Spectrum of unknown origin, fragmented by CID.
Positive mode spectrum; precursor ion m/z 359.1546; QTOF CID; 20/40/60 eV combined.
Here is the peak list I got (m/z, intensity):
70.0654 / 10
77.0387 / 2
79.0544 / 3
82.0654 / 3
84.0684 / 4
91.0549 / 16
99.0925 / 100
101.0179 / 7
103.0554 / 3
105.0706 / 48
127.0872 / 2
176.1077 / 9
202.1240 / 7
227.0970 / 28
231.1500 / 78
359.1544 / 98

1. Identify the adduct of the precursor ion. [M+H]+
2. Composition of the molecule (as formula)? C18H22N4O2S
3. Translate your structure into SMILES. O=C(CN1CCN(C(=O)CCc2ccccc2)CC1)Nc1nccs1
4. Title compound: 2-[4-(3-phenylpropanoyl)piperazin-1-yl]-N-(1,3-thiazol-2-yl)acetamide
